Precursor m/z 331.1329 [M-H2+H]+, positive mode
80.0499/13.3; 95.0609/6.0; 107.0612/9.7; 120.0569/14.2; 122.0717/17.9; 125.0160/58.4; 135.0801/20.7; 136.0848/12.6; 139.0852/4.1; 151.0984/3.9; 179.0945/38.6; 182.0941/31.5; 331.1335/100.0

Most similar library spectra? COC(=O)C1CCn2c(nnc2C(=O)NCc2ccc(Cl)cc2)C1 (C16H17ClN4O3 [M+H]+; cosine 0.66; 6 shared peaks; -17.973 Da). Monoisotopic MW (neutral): 332.1404. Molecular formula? C17H21ClN4O. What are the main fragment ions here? 136.0848 C7H10N3+; 125.0160 C7H6Cl+; 122.0717 C6H8N3+; 107.0612 C6H7N2+; 80.0499 C5H6N+. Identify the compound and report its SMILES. CCC(NC(=O)CN1CCn2cncc2C1)c1ccc(Cl)cc1. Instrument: Bruker timsTOF Pro 2. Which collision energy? 20/40/60 eV combined.
